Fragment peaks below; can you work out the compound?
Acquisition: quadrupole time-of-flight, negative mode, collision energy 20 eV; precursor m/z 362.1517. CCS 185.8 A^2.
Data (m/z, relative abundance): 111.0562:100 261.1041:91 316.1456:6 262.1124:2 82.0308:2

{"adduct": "[M+HCOO]-", "precursor_ion": "C18H21FN3O4-", "neutral_losses": "CH2O2 (formic acid from the adduct) to 316.1456", "formula": "C17H20FN3O2", "smiles": "C#CCNC(=O)CNC(=O)NCC1(c2ccc(F)cc2)CCC1", "name": "2-[({[1-(4-fluorophenyl)cyclobutyl]methyl}carbamoyl)amino]-N-(prop-2-yn-1-yl)acetamide"}
